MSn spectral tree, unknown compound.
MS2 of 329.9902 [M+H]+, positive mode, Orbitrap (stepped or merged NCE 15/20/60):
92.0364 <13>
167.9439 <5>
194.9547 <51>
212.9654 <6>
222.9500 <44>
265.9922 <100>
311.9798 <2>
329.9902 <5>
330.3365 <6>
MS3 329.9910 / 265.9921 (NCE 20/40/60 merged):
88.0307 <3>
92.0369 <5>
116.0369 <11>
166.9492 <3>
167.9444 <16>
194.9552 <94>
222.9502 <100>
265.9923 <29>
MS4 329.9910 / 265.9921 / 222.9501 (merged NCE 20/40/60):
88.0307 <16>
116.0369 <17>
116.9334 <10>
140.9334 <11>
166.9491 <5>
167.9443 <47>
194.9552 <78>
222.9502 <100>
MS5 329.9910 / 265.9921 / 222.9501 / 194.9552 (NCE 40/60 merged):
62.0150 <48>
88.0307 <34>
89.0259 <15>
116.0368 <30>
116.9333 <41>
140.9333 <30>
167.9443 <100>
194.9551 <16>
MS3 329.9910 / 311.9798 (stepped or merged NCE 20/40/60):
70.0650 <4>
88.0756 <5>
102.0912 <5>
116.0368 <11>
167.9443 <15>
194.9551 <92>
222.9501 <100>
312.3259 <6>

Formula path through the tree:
C11H13BrN3O2S+, minus CH4OS gives C10H9BrN3O+, minus C2H5N gives C8H4BrN2O+, minus CO gives C7H4BrN2+
C11H13BrN3O2S+, minus H2O gives C11H11BrN3OS+
formula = C11H12BrN3O2S
smiles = C[S+]([O-])CCNC(=O)c1ccc2c(Br)cnn2c1
